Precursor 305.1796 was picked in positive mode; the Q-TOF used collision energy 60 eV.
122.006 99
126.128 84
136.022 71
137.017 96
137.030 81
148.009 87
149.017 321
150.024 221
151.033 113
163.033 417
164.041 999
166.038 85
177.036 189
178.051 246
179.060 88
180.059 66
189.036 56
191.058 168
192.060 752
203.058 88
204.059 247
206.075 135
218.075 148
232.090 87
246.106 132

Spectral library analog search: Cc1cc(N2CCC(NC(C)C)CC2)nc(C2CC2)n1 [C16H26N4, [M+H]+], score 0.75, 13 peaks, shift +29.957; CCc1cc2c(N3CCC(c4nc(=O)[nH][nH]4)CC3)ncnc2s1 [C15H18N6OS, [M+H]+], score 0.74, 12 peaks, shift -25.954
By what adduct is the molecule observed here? [M+H]+
Elemental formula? C16H24N4S
For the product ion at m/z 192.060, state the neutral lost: C7H15N
SMILES: CCc1cc2c(N3CCC(CN(C)C)CC3)ncnc2s1
Record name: [(1-{6-ethylthieno[2,3-d]pyrimidin-4-yl}piperidin-4-yl)methyl]dimethylamine
